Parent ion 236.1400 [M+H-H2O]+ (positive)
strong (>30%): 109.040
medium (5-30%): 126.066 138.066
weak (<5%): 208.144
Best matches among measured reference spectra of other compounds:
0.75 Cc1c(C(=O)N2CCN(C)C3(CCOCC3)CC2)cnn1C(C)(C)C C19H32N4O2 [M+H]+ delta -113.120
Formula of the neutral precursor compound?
C12H19N3O3
Rings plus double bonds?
5
Which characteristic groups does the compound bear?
carboxylic acid; amide; pyrazole
Give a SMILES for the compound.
CCC(CC)(CNC(=O)c1cc(C)[nH]n1)C(=O)O
What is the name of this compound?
2-ethyl-2-{[(5-methyl-1H-pyrazol-3-yl)formamido]methyl}butanoic acid
Instrument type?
Bruker timsTOF Pro 2
Collision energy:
20/40/60 eV combined
CCS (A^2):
157.4
